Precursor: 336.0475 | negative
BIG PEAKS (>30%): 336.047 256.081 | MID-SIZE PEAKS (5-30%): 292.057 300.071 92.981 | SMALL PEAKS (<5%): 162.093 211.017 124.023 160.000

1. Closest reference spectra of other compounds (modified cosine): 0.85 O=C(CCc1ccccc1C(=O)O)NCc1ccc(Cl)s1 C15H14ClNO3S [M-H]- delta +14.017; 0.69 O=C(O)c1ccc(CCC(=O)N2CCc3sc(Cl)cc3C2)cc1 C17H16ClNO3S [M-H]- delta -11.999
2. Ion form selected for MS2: [M-H]-
3. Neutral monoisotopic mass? 337.0539
4. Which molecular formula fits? C16H16ClNO3S
5. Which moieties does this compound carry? carboxylic acid; amide; benzene ring; thiophene; aryl chloride
6. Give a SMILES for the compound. CN(Cc1ccc(Cl)s1)C(=O)CCc1ccc(C(=O)O)cc1
7. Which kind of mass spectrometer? Bruker timsTOF Pro 2
8. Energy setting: 20 eV
9. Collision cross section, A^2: 181.5
